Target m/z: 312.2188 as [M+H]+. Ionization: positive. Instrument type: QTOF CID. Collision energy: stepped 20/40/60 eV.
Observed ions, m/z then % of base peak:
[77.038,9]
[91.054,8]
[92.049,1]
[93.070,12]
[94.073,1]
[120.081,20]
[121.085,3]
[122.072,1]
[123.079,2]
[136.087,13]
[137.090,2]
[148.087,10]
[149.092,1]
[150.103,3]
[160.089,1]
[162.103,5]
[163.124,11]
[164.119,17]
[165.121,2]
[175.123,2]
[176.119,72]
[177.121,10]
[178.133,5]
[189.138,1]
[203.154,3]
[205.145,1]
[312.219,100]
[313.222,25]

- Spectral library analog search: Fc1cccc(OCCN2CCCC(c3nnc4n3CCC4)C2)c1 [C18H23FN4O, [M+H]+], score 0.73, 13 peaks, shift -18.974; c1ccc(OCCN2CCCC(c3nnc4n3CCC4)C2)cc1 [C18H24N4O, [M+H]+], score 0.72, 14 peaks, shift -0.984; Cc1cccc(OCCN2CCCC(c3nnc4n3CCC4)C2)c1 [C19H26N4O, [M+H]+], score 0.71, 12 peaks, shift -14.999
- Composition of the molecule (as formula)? C18H25N5
- Main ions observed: 176.119 C10H14N3+, 164.119 C9H14N3+, 163.124 C10H15N2+, 148.087 C8H10N3+, 136.087 C7H10N3+, 120.081 C8H10N+, 91.054 C7H7+, 77.038 C6H5+
- What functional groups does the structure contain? tertiary amine; pyridine; piperidine
- Deduced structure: CCc1ccc(CN2CCCC(c3nnc4n3CCC4)C2)nc1
